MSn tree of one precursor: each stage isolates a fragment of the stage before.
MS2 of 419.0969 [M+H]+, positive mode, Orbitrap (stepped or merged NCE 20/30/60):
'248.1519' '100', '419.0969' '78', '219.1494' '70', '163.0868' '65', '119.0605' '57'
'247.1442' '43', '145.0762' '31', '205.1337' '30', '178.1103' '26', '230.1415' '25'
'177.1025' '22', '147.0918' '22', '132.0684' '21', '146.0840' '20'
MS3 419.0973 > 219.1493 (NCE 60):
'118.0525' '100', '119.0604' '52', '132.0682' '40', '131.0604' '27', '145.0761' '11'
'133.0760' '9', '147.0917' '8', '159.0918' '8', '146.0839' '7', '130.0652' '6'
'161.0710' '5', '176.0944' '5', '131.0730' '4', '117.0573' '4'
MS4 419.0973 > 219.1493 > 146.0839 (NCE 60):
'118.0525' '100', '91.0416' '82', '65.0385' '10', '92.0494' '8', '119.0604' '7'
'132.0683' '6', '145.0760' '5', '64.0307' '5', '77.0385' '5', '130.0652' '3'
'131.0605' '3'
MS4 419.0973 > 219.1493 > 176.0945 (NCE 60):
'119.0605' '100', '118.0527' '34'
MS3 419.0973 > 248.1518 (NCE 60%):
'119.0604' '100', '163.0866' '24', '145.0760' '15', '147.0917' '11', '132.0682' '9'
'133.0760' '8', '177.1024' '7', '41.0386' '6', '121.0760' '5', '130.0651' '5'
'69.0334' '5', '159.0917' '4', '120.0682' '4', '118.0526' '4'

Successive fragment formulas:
C20H24BrN2O3+ -(C7H5BrO2)-> C13H19N2O+ -(C4H9O)-> C9H10N2+
C20H24BrN2O3+ -(C7H5BrO2)-> C13H19N2O+ -(C3H7)-> C10H12N2O+
C20H24BrN2O3+ -(C6H4BrO)-> C14H20N2O2+
{"formula": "C20H23BrN2O3", "smiles": "CC(C)(Oc1ccc(Br)cc1)C(=O)Nc1ccccc1N1CCOCC1"}
